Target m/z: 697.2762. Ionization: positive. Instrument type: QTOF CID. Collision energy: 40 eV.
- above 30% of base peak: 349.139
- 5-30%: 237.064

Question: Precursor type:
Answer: [2M+H]+
Question: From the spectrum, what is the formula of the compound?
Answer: C18H16N6O2
Question: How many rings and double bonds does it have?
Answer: 14
Question: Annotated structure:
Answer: Cn1cnnc1CNC(=O)c1cc(-c2ccco2)nn1-c1ccccc1
